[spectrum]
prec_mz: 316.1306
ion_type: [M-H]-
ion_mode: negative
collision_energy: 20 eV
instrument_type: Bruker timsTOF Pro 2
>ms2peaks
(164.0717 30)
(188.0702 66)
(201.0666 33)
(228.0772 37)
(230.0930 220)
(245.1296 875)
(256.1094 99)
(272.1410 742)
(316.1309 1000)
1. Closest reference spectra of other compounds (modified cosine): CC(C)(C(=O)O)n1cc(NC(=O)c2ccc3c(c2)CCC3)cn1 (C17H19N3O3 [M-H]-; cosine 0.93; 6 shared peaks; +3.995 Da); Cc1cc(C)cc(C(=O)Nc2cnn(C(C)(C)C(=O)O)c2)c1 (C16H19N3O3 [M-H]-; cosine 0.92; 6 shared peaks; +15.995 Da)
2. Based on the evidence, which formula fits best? C16H19N3O4
3. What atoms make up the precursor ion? C16H18N3O4-
4. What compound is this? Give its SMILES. CCOc1ccc(C(=O)Nc2cnn(C(C)(C)C(=O)O)c2)cc1
